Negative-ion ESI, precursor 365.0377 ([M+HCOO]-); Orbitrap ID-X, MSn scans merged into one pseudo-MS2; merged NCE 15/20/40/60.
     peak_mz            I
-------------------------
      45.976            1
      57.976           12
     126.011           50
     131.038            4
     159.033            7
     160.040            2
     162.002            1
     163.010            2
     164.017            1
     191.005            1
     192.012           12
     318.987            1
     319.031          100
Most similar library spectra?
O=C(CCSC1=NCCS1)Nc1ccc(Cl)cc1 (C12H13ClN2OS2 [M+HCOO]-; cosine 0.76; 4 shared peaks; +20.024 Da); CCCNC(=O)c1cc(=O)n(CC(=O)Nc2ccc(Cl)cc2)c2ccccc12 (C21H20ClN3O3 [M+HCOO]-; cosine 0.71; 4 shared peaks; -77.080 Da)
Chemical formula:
C15H13ClN2O2S
Propose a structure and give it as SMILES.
S=C(NCc1ccc2c(c1)OCO2)Nc1ccc(Cl)cc1
State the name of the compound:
1-(1,3-benzodioxol-5-ylmethyl)-3-(4-chlorophenyl)thiourea
